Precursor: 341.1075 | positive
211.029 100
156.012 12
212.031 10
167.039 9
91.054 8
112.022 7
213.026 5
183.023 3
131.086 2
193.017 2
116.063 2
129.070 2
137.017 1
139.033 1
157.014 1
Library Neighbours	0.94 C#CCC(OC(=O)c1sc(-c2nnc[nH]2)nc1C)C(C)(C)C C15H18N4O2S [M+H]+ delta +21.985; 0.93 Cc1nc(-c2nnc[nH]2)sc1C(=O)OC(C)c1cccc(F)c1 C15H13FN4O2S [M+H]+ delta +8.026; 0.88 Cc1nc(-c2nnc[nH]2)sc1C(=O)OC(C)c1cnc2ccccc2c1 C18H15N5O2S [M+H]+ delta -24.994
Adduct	[M+H]+
Formula	C17H16N4O2S
Fragments	167.039 C6H7N4S+, 91.054 C7H7+
Diagnostic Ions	91.054 = benzyl/tropylium
Smiles	Cc1nc(-c2nnc[nH]2)sc1C(=O)OC1(Cc2ccccc2)CC1
Instrument	Bruker timsTOF Pro 2
Collision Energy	40 eV
Ccs	178.7
